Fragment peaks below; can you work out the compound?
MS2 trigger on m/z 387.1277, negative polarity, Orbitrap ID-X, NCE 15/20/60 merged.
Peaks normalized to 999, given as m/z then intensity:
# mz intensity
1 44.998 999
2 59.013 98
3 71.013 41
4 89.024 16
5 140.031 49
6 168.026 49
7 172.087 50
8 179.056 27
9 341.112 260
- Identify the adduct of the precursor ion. [M+HCOO]-
- Neutral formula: C18H16F2N4O
- Predicted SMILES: c1(NC(=O)NCc2ccc(F)c(F)c2)cc(C)n(-c2ccccc2)n1
